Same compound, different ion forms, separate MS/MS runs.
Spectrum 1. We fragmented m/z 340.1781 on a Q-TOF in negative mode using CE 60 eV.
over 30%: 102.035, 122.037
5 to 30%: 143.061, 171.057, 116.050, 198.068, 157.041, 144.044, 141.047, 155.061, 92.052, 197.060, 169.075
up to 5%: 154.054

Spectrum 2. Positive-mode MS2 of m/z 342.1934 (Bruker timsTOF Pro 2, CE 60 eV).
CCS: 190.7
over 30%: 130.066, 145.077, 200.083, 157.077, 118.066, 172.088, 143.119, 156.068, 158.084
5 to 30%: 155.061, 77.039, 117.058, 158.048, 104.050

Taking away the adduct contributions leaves 341.1854 from 340.1781 as [M-H]-, 341.1861 from 342.1934 as [M+H]+.
Candidate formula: C18H23N5O2
Formula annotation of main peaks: from the [M+H]+ precursor, 200.083 C11H10N3O+; 172.088 C10H10N3+; 157.077 C10H9N2+; 145.077 C9H9N2+; 143.119 C7H15N2O+
Canonical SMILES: Cc1c(NC(=O)N2CCN3CCOCC3C2)cnn1-c1ccccc1
